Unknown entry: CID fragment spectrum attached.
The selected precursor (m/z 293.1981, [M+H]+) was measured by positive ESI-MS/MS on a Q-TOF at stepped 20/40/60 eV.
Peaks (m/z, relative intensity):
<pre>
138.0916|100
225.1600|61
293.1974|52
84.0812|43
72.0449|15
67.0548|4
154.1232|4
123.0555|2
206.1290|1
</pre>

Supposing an [M+H]+ ion, M works out to 293.1981 - 1.0073 = 292.1908 Da.
Mass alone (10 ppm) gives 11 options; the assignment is C15H24N4O2, error +3.1 ppm, RDBE 6.
Product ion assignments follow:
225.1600 C12H21N2O2+, loss of C3H4N2
154.1232 C9H16NO+, loss of C6H9N3O
138.0916 C8H12NO+, loss of C7H13N3O
84.0812 C5H10N+, loss of C10H15N3O2
72.0449 C3H6NO+, loss of C12H19N3O
67.0548 C5H7+, loss of C10H18N4O2
The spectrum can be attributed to N-[(1R,2S)-2-(3-hydroxypyrrolidin-1-yl)cyclopentyl]-3-(1H-pyrazol-1-yl)propanamide, C15H24N4O2, O=C(CCn1cccn1)NC1CCCC1N1CCC(O)C1.
